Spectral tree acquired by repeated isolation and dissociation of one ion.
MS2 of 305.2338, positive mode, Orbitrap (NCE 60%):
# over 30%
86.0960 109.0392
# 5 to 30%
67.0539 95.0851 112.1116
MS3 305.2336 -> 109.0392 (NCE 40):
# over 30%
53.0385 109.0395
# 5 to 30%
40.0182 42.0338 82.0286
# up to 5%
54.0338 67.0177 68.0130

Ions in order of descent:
C17H29N4O+ -(C12H24N2)-> C5H5N2O+
1. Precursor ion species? [M+H]+
2. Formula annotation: C17H28N4O
3. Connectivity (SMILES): Cc1[nH]ncc1C(=O)NCC1(N2CCCCC2)CCCCC1
